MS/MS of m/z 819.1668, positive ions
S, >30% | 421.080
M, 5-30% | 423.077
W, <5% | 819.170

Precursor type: [2M+Na]+
Calc. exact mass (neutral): 398.0894
Formula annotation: C18H15ClN6O3
Instrument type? Bruker timsTOF Pro 2
Which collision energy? stepped 20/40/60 eV
CCS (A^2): 268.2
